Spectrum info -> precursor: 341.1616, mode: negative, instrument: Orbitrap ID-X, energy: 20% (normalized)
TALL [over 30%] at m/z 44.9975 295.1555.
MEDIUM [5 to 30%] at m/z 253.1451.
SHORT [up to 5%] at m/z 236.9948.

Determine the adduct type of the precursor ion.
[M+HCOO]-
Exact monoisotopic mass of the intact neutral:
296.1637
Anyone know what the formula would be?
C17H20N4O
Fragment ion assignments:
295.1555 C17H19N4O-; 253.1451 C15H17N4-
Anyone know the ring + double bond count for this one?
10
Annotation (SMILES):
C1CC(Nc2cc(-c3ccccc3)ncn2)CCN1C(C)=O
